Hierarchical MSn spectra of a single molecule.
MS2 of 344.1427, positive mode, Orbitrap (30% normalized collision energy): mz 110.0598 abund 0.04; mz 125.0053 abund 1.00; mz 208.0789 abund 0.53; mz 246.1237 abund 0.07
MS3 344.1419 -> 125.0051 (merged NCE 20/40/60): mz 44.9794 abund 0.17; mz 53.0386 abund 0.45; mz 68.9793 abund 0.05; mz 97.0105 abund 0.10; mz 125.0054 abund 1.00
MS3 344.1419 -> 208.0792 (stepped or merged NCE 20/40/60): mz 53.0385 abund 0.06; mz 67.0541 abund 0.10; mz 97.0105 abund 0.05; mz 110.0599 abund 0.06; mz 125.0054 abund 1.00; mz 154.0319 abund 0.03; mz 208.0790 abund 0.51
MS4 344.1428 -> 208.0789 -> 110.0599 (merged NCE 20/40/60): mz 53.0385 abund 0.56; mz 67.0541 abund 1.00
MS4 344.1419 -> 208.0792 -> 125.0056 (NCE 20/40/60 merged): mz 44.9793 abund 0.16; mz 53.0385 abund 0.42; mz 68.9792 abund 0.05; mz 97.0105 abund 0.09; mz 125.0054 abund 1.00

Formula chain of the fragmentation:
C18H22N3O2S+ -(C12H17N3O)-> C6H5OS+
C18H22N3O2S+ -(C7H8N2O)-> C11H14NOS+ -(C5H6S)-> C6H8NO+
C18H22N3O2S+ -(C7H8N2O)-> C11H14NOS+ -(C5H9N)-> C6H5OS+
{"adduct": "[M+H]+", "formula": "C18H21N3O2S", "smiles": "Cc1csc(C(=O)N2CCC(COc3ccc(C4CC4)nn3)C2)c1"}
